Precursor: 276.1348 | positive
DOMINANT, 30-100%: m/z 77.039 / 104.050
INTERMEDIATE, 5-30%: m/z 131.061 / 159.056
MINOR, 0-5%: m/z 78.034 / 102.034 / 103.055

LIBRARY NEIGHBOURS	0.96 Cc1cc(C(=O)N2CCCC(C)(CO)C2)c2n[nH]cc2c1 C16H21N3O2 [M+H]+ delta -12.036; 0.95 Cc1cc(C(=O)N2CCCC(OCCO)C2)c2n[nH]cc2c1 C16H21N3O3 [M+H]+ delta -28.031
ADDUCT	[M+H]+
NEUTRAL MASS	275.1270
FORMULA	C14H17N3O3
PRECURSOR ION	C14H18N3O3+
DIAGNOSTIC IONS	77.039 = phenyl
NAME	(3R,5S)-5-(hydroxymethyl)-1-(5-methyl-2H-indazole-7-carbonyl)pyrrolidin-3-ol
SMILES	Cc1cc(C(=O)N2CC(O)CC2CO)c2n[nH]cc2c1
INSTRUMENT	Bruker timsTOF Pro 2
COLLISION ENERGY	60 eV
CCS	162.2
